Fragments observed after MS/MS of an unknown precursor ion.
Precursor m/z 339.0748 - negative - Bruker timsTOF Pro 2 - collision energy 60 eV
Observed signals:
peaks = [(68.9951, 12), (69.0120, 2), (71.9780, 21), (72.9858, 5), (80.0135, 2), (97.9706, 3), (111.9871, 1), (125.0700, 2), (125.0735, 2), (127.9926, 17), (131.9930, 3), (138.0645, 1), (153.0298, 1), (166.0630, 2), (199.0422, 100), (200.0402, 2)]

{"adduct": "[M-H]-", "neutral_mass": "340.0817", "fragments": "131.9930 C4H3FNOS-; 127.9926 C3H2N3OS-; 68.9951 CF3-", "formula": "C11H15F3N4O3S", "groups": "amide, thioether, trifluoromethyl", "smiles": "S(CC(=O)NCC(F)(F)F)c1n[nH]c(=O)n1CC1CCCO1"}
